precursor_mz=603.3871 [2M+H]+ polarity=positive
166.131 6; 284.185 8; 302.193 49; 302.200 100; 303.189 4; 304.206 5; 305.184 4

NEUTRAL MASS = 301.1903
FORMULA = C16H23N5O
FRAGMENTS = 302.200 C16H24N5O+
INSTRUMENT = Bruker timsTOF Pro 2
COLLISION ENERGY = 20/40/60 eV combined
CCS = 245.0
